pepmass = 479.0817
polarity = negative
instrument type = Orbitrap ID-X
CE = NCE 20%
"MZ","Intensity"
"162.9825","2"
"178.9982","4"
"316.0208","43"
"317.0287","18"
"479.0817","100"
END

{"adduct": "[M-H]-", "candidate_formulas": "C14H16F4N10OS2 (+0.8 ppm), C16H21ClN4O11 (-1.2 ppm), C23H17FN4O5S (-2.9 ppm), C21H20O13 (-2.9 ppm), C14H26ClN2O12P (-4.6 ppm); 243 CHNOPSFCl formulas within 5 ppm", "formula": "C21H20O13", "fragments": "317.0287 C15H9O8-, 316.0208 C15H8O8-", "class": "Flavonoid glycosides", "smiles": "O=c1c(OC2OC(CO)C(O)C(O)C2O)c(-c2cc(O)c(O)c(O)c2)oc2cc(O)cc(O)c12", "name": "myricetin-3-O-hexoside"}
